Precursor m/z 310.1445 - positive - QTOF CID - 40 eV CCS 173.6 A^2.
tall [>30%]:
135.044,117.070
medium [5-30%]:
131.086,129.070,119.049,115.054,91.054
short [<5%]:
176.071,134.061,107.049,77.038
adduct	[M+H]+
candidate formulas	C19H19NO3 (+2.4 ppm), C11H20F5NO3 (+2.9 ppm), C13H24ClNO5 (+9.5 ppm); 30 CHNOPSFCl formulas within 10 ppm
formula	C19H19NO3
groups	carboxylic acid, amide, benzene ring
name	3-{[2-(2,3-dihydro-1H-inden-1-yl)acetamido]methyl}benzoic acid
smiles	O=C(CC1CCc2ccccc21)NCc1cccc(C(=O)O)c1
